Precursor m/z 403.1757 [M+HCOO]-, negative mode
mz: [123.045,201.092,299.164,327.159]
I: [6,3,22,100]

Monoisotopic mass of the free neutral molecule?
358.1780
Candidate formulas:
C21H26O5 (-1.5 ppm), C12H28FN4O5P (-1.8 ppm), C22H30S2 (-3.9 ppm), C12H20F2N10O (-4.1 ppm), C14H31FN2O3S2 (+4.1 ppm); 29 CHNOPSFCl formulas within 5 ppm
Which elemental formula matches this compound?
C21H26O5
Determine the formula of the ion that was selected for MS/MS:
C22H27O7-
Top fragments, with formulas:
327.159 C20H23O4-; 299.164 C19H23O3-; 123.045 C7H7O2-
State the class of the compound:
Lipids and lipid-like molecules > Steroids and steroid derivatives > Hydroxysteroids
Write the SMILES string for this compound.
C1(O)(C(=O)CO)CCC2C3CCC4=CC(=O)C=CC4(C)C3C(=O)CC21C
Compound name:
prednisone
Instrument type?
Orbitrap ID-X
Energy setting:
NCE 20
